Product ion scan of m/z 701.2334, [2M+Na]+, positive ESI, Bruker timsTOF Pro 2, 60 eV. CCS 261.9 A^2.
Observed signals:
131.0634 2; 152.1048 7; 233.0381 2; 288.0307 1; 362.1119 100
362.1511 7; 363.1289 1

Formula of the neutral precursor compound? C18H17N3O4. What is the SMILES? N#Cc1ccc(OC2CN(C(=O)c3ncoc3C3CCCO3)C2)cc1.
